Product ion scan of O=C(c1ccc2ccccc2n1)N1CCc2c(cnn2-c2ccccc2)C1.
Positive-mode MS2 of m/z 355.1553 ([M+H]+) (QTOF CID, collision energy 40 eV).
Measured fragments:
128.051[63]
156.046[10]
156.082[13]
166.066[12]
167.073[10]
168.070[11]
171.093[6]
181.077[6]
182.085[24]
183.092[100]
185.072[8]
Collision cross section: 192.0
